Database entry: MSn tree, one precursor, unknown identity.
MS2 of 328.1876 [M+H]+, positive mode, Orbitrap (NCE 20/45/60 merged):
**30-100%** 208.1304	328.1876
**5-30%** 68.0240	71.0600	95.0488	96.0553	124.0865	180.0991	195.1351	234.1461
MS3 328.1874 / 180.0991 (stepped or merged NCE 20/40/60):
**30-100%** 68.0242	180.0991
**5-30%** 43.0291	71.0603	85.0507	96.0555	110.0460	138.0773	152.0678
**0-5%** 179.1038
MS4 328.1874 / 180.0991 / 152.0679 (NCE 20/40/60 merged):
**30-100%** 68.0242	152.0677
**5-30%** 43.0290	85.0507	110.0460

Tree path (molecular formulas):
C16H22N7O+, minus C10H12O gives C6H10N7+, minus C2H4 gives C4H6N7+
Which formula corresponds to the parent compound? C16H21N7O
Enter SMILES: CCNc1nc(NCC)nc(N(C#N)CCOc2ccccc2)n1
